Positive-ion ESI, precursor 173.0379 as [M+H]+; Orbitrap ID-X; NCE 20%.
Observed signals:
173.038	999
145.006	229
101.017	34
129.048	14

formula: C6H8N2O2S
smiles: CCNc1ncc(C(=O)O)s1
